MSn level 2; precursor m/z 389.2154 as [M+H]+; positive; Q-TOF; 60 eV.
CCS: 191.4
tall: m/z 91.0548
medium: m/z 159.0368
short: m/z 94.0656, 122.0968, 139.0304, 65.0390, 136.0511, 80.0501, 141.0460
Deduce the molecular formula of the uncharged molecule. C21H26F2N4O. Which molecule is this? N-({6-benzyl-6-azaspiro[3.4]octan-8-yl}methyl)-3-(difluoromethyl)-1-methyl-1H-pyrazole-4-carboxamide. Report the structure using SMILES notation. Cn1cc(C(=O)NCC2CN(Cc3ccccc3)CC23CCC3)c(C(F)F)n1.
